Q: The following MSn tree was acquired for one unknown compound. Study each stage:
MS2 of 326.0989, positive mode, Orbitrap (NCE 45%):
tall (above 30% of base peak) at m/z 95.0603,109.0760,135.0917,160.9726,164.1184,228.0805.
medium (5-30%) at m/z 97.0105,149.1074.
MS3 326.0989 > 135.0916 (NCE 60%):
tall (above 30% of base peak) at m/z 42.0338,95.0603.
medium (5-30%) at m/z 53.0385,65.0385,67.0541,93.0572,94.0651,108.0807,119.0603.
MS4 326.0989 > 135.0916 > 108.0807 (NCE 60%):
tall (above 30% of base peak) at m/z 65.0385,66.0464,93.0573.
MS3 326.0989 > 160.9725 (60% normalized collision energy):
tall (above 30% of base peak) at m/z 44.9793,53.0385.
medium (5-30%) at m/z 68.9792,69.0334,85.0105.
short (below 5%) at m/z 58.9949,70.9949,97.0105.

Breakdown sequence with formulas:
C14H20N3O2S2+ -(C6H9NO2S2)-> C8H11N2+ -(CHN)-> C7H10N+
C14H20N3O2S2+ -(C9H15N3)-> C5H5O2S2+
{"adduct": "[M+H]+", "formula": "C14H19N3O2S2", "smiles": "Cc1ccc(S(=O)(=O)N2CCCC(c3ccn(C)n3)C2)s1"}
